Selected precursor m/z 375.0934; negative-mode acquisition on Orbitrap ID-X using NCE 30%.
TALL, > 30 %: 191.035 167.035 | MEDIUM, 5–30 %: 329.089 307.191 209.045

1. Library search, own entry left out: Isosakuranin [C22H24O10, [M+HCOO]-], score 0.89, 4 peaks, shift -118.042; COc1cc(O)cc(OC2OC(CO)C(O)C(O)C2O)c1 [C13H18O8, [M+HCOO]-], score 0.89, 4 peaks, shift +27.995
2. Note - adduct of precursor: [M+HCOO]-
3. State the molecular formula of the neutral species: C14H18O9
4. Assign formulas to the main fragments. 209.045 C10H9O5-, 191.035 C10H7O4-, 167.035 C8H7O4-
5. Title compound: Phloracetophenone 4'-O-glucoside
6. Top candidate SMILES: CC(=O)c1c(O)cc(OC2OC(CO)C(O)C(O)C2O)cc1O
7. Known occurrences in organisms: Rhododendron ferrugineum, Bursera simaruba
